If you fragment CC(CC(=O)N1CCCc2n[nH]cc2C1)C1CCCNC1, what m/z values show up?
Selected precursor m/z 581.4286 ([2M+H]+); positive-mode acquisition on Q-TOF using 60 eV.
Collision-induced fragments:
strong (>30%): 138.1035 [C7H12N3+] 154.1245 [C9H16NO+] 291.2187 [C16H27N4O+]
medium (5-30%): 121.0751 [C7H9N2+]
CCS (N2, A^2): 231.3
